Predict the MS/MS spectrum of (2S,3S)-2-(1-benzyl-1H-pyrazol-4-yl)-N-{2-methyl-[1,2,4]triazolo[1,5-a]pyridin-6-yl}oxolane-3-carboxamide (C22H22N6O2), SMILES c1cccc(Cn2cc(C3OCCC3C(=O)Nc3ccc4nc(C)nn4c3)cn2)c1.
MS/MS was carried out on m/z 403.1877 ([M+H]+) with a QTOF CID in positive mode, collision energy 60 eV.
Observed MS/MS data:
(91.056;12)
(106.041;6)
(107.025;4)
(119.025;7)
(134.036;8)
(175.062;100)
